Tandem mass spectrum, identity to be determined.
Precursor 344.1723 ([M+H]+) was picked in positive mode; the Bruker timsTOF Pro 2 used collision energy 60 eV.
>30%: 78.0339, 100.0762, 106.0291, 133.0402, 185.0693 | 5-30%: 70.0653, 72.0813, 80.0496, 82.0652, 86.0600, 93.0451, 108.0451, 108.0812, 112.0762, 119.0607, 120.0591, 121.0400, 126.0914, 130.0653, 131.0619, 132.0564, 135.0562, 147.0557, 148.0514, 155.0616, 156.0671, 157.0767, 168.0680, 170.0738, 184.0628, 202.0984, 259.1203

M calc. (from [M+H]+): 344.1723 - 1.0073 = 343.1650 Da
Formula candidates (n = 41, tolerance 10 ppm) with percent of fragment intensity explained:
C17H21N5O3 +1.7 ppm, 100%
C11H22N9O2P +4.7 ppm, 96%
C15H18FN9 -5.5 ppm, 94%
Fragment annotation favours C17H21N5O3, with a +1.7 ppm error and RDBE of 10.
Given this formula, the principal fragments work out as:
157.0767 C10H9N2+, loss of C7H13N3O3
148.0514 C7H6N3O+, loss of C10H16N2O2
106.0291 C6H4NO+, loss of C11H18N4O2
100.0762 C5H10NO+, loss of C12H12N4O2; methylene-morpholinium
93.0451 C5H5N2+, loss of C12H17N3O3
82.0652 C5H8N+, loss of C12H14N4O3
78.0339 C5H4N+, loss of C12H18N4O3
Which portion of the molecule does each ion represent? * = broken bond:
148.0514 *c1noc(-c2cccnc2*)n1
78.0339 *c1cccnc1*
Solution: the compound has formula C17H21N5O3 and SMILES CC(=O)N1CCOC2CCN(c3ncccc3-c3nc(C)no3)CC21.
